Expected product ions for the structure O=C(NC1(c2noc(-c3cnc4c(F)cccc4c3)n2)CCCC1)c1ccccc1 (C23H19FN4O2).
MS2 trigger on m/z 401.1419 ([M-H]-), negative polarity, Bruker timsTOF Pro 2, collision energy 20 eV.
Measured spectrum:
m/e;INTENSITY
145.0402;100
401.1432;53
214.0421;15
383.1314;9
279.1056;9
210.1031;3
189.0465;3
373.1349;2
CCS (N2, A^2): 204.2
